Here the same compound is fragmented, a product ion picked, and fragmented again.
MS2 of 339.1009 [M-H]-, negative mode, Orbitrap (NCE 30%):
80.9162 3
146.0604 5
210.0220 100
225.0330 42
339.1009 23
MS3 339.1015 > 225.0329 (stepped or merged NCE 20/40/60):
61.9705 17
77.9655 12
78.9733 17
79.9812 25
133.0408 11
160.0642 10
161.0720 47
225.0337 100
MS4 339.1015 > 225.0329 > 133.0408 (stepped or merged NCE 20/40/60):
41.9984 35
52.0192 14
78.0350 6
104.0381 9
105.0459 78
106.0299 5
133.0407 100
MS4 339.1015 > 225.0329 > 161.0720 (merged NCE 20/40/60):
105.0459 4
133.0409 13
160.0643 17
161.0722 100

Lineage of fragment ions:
C15H19N2O5S- -(C6H10O2)-> C9H9N2O3S-
{"formula": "C15H20N2O5S", "name": "N-[(2-oxo-1,2,3,4-tetrahydroquinolin-6-yl)sulfonyl]norleucine", "smiles": "CCCCC(NS(=O)(=O)c1ccc2c(c1)CCC(=O)N2)C(=O)O"}
